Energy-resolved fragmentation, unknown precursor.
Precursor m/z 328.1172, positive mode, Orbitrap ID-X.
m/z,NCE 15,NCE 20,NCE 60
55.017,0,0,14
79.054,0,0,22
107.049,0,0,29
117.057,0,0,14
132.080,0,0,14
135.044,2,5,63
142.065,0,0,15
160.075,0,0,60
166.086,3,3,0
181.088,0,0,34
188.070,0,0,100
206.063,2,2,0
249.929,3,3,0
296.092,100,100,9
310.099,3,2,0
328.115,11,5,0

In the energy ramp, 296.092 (C17H14NO4+) starts as the base peak and 188.070 (C11H10NO2+) ends as it.
How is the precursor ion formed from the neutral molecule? [M+H]+. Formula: C18H17NO5. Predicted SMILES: COC(=O)c1ccc(C)c(NC(=O)C2COc3ccccc3O2)c1.
